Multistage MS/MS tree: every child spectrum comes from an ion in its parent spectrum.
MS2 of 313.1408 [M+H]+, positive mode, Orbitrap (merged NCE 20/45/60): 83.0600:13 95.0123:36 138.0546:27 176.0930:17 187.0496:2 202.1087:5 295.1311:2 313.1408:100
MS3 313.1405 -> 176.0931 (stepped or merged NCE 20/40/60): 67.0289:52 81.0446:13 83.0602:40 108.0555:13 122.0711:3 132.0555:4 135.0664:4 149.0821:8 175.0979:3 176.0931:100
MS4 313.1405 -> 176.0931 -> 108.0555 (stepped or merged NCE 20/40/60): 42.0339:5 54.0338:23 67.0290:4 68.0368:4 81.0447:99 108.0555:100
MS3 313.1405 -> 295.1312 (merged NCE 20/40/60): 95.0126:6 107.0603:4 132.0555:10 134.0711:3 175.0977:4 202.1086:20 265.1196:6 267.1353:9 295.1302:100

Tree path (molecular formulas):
C15H17N6O2+ -(C7H7NO2)-> C8H10N5+ -(C3H4N2)-> C5H6N3+
C15H17N6O2+ -(H2O)-> C15H15N6O+
Formula	C15H16N6O2
Smiles	Cc1nccn1-c1cc(NCCNC(=O)c2ccco2)ncn1
